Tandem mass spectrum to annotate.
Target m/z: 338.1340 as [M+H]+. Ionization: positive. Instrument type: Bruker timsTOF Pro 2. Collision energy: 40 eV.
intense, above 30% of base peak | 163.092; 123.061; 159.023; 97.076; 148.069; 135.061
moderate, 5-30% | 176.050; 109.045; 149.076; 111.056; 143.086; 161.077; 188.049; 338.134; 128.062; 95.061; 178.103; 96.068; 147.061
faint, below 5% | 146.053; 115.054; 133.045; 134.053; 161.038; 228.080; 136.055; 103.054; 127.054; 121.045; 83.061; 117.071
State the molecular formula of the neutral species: C16H20FN3O2S
What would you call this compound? 5-{[2-(4-fluoro-2-methylphenyl)pyrrolidin-1-yl]sulfonyl}-1,4-dimethyl-1H-pyrazole
Canonical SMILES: c1(C)cc(F)ccc1C1CCCN1S(=O)(=O)c1c(C)cnn1C
